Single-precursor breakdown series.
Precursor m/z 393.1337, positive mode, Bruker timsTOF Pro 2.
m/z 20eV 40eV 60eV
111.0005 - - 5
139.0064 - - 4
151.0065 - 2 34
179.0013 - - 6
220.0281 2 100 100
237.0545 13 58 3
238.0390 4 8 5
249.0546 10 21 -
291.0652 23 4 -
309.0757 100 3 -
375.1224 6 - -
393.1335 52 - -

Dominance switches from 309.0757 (C13H14ClN4O3+) to 220.0281 (C10H7ClN3O+) across the collision energy range.
Q: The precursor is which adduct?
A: [M+H]+
Q: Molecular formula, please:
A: C18H21ClN4O4
Q: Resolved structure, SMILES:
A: Cc1nc(C(=O)N(CCC(=O)O)C2CCOCC2)nn1-c1ccccc1Cl
